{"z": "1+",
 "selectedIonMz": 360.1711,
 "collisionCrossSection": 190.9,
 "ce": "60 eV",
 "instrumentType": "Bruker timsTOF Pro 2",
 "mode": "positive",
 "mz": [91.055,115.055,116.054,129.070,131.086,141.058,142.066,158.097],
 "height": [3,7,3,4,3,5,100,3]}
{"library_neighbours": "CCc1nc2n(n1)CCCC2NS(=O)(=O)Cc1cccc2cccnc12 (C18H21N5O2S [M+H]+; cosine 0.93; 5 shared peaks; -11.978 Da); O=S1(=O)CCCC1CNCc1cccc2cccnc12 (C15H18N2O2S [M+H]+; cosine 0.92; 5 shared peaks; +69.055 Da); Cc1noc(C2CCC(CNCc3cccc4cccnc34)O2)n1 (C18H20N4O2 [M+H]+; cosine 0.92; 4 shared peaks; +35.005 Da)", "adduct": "[M+H]+", "formula": "C22H21N3O2", "smiles": "O=C(NCc1cccc2cccnc12)N1CCC2(C1)OCc1ccccc12", "name": "N-[(quinolin-8-yl)methyl]-3H-spiro[2-benzofuran-1,3'-pyrrolidine]-1'-carboxamide"}
